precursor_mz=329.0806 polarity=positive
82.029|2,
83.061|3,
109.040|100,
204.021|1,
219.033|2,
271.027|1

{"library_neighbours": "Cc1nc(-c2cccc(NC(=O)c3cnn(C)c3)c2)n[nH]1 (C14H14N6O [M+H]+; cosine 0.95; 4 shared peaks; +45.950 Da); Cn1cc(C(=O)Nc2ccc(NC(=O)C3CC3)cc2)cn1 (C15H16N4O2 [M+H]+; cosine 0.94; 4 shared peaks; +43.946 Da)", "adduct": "[M+H]+", "neutral_mass": "328.0727", "formula": "C16H13ClN4O2", "precursor_ion": "C16H14ClN4O2+", "rdbe": "12", "groups": "amide, benzene ring, pyridine, pyrazole, aryl chloride", "smiles": "Cn1cc(C(=O)Nc2ccc(Oc3ccc(Cl)cn3)cc2)cn1", "instrument": "Bruker timsTOF Pro 2", "collision_energy": "40 eV", "ccs": "184.6"}
